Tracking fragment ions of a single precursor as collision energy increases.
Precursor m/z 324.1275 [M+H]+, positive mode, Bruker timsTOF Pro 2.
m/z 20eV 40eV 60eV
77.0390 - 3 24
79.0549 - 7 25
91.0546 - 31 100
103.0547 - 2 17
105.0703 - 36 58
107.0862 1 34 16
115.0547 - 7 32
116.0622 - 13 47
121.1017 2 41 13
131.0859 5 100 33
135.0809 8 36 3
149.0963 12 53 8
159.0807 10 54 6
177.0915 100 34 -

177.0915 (C11H13O2+) dominates at low energy and 91.0546 (C7H7+) at high energy.
fragments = 177.0915 C11H13O2+, 159.0807 C11H11O+, 149.0963 C10H13O+, 135.0809 C9H11O+, 131.0859 C10H11+, 121.1017 C9H13+, 116.0622 C9H8+, 115.0547 C9H7+
formula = C16H21NO4S
smiles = CC#CCN(C)S(=O)(=O)c1c(C)cc(C)c(CC(=O)O)c1C
name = 2-{3-[(but-2-yn-1-yl)(methyl)sulfamoyl]-2,4,6-trimethylphenyl}acetic acid
